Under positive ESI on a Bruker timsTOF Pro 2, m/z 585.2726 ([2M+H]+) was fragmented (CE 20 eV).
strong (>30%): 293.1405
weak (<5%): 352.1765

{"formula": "C17H16N4O", "fragments": "293.1405 C17H17N4O+"}
